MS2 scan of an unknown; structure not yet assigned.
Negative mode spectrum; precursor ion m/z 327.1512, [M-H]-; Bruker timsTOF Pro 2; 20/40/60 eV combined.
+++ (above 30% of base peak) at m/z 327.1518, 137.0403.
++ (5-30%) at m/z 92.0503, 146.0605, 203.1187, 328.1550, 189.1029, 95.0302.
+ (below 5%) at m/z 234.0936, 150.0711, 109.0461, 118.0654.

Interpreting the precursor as [M-H]- gives M = 327.1512 + 1.0073, i.e. 328.1585 Da.
Taking C19H21FN2O2 from the 41 candidates at 10 ppm (-0.7 ppm error, RDBE 10).
Proposed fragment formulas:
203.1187 C12H15N2O-, loss of C7H5FO
189.1029 C11H13N2O-, loss of C8H7FO
146.0605 C9H8NO-, loss of C10H12FNO
137.0403 C8H6FO-, loss of C11H14N2O
92.0503 C6H6N-, loss of C13H14FNO2
Substructures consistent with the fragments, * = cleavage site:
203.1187 *CCN(C*)C(C)C(=O)Nc1ccccc1
146.0605 *C(C)C(=O)Nc1ccccc1
92.0503 *Nc1ccccc1
Formula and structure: C19H21FN2O2; CC(C(=O)Nc1ccccc1)N1CCOC(c2cccc(F)c2)C1
